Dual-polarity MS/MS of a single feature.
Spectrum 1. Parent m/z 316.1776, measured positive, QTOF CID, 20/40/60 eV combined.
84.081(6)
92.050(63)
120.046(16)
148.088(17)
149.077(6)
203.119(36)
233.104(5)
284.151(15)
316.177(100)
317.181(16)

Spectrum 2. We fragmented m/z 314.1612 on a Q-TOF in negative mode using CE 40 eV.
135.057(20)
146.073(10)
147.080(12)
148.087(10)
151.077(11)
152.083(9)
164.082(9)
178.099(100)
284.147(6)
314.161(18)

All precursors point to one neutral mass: 315.1703 from 316.1776 as [M+H]+; 315.1685 from 314.1612 as [M-H]-.
1. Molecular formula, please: C16H21N5O2
2. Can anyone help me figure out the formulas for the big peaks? from the [M+H]+ precursor, 284.151 C15H18N5O+, 203.119 C12H15N2O+, 148.088 C8H10N3+, 120.046 C7H6NO+, 92.050 C6H6N+
3. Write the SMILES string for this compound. COCc1n[nH]c(C2CCCCN2C(=O)c2cccc(C)n2)n1
